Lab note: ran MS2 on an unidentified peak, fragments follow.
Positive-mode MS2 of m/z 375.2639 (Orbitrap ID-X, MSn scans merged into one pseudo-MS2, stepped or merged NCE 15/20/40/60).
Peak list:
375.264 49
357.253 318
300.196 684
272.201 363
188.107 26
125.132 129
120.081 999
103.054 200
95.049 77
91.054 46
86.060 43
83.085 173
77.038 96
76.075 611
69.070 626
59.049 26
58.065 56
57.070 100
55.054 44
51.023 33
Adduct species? [M+H]+. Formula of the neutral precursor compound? C22H34N2O3. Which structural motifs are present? amide; alcohol; benzene ring. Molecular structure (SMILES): c1ccccc1CC(NC(=O)C1CCC(C(C)C)CC1)C(=O)NC(C)CO.
